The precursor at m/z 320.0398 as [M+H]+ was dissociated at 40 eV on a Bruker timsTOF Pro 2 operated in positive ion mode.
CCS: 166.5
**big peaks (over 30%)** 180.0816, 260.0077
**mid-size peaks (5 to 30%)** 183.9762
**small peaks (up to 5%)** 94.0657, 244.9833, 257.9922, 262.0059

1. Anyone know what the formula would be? C14H14BrN3O
2. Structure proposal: NC(=O)NC(Cc1ccccn1)c1ccc(Br)cc1
